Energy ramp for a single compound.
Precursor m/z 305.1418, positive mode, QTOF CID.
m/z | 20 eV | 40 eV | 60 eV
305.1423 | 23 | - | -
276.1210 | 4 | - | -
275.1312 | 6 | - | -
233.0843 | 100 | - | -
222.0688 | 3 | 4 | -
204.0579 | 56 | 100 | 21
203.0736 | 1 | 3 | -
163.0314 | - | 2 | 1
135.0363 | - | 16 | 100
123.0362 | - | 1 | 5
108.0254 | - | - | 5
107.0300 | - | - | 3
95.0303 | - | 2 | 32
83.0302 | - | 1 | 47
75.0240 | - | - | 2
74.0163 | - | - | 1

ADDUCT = [M+H]+
FORMULA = C15H17FN4O2
SMILES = Cc1nc(C(=O)N2COCC2(C)C)nn1-c1ccc(F)cc1
